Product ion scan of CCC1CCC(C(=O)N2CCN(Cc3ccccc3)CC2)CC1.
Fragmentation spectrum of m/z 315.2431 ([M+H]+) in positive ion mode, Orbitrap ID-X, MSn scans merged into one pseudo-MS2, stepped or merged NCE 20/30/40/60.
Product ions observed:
91.054,100%  177.139,66%  315.243,47%  69.070,42%  111.117,24%  65.038,19%  85.076,7%  55.054,7%  41.039,5%  175.123,4%  272.201,4%  56.049,3%  51.023,2%
